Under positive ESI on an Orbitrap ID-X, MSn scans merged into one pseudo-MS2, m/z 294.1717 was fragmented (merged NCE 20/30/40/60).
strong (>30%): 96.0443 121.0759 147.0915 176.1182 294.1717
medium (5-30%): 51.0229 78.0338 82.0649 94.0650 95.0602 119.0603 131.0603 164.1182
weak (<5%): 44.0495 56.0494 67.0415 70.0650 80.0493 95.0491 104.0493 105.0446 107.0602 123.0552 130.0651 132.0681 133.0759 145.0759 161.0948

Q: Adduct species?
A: [M+H]+
Q: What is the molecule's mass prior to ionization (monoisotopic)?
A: 293.1640
Q: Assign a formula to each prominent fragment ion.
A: 176.1182 C10H14N3+; 164.1182 C9H14N3+; 147.0915 C9H11N2+; 131.0603 C8H7N2+; 121.0759 C7H9N2+; 82.0649 C5H8N+; 78.0338 C5H4N+; 51.0229 C4H3+
Q: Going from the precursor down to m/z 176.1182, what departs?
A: C7H6N2
Q: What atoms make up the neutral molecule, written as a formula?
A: C17H19N5
Q: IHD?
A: 11
Q: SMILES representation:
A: n1c(CN2CCN(c3ccccn3)CC2)[nH]c2ccccc12
